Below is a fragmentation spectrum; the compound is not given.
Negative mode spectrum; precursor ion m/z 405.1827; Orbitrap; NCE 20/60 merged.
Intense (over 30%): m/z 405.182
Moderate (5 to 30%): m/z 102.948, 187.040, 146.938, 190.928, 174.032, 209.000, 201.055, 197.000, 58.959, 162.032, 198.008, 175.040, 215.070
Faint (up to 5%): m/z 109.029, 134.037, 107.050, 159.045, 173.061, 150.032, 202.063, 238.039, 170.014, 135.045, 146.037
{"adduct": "[M-H]-", "formula": "C23H31ClO4", "smiles": "CC(=CCc1c(O)c(Cl)c(C)c(C=O)c1O)CCC1(C)C(C)CCC(=O)C1C", "name": "Ilicicolin C"}
